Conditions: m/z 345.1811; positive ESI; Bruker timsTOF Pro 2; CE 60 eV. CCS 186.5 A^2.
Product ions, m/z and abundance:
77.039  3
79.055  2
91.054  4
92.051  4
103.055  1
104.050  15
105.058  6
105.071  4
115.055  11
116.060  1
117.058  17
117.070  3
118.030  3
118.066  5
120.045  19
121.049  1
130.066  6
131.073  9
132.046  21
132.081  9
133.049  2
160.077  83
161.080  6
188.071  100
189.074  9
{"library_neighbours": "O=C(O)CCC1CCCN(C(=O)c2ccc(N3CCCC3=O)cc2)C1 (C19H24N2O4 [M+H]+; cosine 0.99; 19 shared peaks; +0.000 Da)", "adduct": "[M+H]+", "neutral_mass": "344.1736", "formula": "C19H24N2O4", "fragments": "188.071 C11H10NO2+; 160.077 C10H10NO+; 132.046 C8H6NO+; 120.045 C7H6NO+; 117.058 C8H7N+", "groups": "carboxylic acid; amide; lactam; benzene ring; piperidine", "smiles": "O=C(O)CCC1CCCCN1C(=O)c1ccc(N2CCCC2=O)cc1"}
